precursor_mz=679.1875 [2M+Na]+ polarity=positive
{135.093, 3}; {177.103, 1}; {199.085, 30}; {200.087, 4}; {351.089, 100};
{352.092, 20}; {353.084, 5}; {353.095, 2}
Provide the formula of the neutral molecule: C16H16N4O2S. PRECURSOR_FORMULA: C32H32N8NaO4S2+. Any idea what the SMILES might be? CC(=O)N(C)c1ccccc1NCc1noc(-c2ccsc2)n1. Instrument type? Bruker timsTOF Pro 2. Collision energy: 20/40/60 eV combined. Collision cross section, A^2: 242.9.
